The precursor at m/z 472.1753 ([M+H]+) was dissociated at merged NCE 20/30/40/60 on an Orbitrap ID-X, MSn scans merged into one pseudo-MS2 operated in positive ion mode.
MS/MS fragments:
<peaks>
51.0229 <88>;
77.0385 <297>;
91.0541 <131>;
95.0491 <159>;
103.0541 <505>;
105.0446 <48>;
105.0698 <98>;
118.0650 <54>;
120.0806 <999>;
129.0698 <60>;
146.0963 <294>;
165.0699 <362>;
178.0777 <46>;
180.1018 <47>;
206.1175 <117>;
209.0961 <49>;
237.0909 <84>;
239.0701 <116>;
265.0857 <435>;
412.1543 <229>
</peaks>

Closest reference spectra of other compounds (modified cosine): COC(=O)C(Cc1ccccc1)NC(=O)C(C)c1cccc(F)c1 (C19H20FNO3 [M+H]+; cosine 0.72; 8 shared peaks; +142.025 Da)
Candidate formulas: C28H25NO6 (-0.3 ppm), C23H26ClN5O4 (+1.5 ppm), C18H26FN7O5S (-4.2 ppm); 128 CHNOPSFCl formulas within 5 ppm
Give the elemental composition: C28H25NO6
Can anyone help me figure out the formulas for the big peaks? 265.0857 C17H13O3+, 120.0806 C8H10N+, 103.0541 C8H7+
Can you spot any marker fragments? 120.0806 = phenylalanine immonium, 91.0541 = benzyl/tropylium, 77.0385 = phenyl
Which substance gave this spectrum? EiM07-19709
SMILES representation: COC(=O)C(Cc1ccccc1)NC(=O)C(C)Oc1ccc2c(-c3ccccc3)cc(=O)oc2c1
